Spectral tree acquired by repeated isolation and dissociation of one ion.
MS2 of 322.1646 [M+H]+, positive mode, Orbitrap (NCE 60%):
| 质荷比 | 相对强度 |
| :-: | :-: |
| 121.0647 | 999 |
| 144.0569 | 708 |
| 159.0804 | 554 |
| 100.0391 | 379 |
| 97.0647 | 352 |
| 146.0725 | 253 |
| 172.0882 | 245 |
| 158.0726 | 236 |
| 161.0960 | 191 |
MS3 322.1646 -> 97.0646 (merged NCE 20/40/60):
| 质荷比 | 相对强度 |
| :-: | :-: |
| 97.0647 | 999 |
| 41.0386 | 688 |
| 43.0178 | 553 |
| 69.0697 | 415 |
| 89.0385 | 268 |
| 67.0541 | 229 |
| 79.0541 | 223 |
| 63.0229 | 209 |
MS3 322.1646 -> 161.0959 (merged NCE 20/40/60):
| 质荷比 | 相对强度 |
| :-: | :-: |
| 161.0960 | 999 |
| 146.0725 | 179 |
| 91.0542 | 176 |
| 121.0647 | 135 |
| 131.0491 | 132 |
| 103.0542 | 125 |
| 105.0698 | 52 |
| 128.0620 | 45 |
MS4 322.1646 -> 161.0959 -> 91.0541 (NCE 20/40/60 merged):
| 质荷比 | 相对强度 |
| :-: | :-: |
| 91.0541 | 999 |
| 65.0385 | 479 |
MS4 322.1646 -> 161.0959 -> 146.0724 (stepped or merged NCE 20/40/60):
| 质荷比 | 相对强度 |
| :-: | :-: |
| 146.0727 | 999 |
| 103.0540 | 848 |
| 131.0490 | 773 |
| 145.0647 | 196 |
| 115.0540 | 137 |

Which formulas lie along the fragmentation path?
C17H24NO5+ -(C11H15NO4)-> C6H9O+
C17H24NO5+ -(C6H11NO4)-> C11H13O+ -(C4H6O)-> C7H7+
C17H24NO5+ -(C6H11NO4)-> C11H13O+ -(CH3)-> C10H10O+
formula: C17H23NO5
smiles: C1CC(CNC(=O)CCC(=O)O)(c2ccc(OC)cc2)CCO1
